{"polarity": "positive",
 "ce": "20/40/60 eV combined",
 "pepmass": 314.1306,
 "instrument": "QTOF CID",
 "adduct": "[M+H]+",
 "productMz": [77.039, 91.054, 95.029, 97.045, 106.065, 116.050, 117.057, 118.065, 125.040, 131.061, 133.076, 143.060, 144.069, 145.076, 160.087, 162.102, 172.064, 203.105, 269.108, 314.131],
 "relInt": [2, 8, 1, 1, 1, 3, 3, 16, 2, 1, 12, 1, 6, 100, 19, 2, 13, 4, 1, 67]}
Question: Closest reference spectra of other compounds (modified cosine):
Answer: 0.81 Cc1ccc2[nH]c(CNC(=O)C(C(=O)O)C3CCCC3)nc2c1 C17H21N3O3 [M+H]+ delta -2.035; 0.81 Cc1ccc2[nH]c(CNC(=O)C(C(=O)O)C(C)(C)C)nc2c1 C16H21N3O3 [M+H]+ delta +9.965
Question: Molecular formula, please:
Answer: C17H16FN3O2
Question: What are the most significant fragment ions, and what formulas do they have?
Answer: 172.064 C10H8N2O+; 160.087 C9H10N3+; 145.076 C9H9N2+; 133.076 C8H9N2+; 118.065 C8H8N+
Question: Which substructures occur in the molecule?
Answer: amide; benzene ring; imidazole; aryl fluoride
Question: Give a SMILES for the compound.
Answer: Cc1ccc2[nH]c(CNC(=O)COc3ccccc3F)nc2c1
